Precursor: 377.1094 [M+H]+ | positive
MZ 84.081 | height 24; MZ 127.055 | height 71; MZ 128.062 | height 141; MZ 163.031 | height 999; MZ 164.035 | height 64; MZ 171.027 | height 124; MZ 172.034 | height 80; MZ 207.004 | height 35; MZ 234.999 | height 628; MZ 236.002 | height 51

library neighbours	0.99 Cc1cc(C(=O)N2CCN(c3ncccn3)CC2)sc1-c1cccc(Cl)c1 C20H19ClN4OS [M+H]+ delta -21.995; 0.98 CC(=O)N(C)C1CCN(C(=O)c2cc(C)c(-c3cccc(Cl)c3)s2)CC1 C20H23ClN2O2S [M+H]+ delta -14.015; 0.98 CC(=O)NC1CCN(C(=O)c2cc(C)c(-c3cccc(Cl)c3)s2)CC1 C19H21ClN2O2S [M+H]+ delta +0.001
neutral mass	376.1012
formula	C19H21ClN2O2S
smiles	c1cc(Cl)cc(-c2sc(C(=O)N3CCCC(C(=O)NC)C3)cc2C)c1
instrument	Bruker timsTOF Pro 2
collision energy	60 eV
ccs	193.2
